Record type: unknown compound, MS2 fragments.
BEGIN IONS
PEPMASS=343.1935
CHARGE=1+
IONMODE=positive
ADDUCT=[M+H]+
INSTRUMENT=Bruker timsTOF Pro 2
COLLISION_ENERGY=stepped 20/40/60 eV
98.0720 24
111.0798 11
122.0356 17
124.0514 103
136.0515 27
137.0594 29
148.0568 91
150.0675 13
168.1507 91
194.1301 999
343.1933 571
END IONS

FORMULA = C19H23FN4O
SMILES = CC(C)CCc1cc(NC(=O)Cc2c[nH]c3cc(F)ccc23)n(C)n1
